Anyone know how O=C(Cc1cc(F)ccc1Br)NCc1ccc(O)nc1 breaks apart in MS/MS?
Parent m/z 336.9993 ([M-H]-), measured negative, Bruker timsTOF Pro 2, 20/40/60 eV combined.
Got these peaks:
<mz>78.9195 149.0351 186.9560 229.9627</mz>
<abundance>100 3 49 29</abundance>
Collision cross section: 178.1
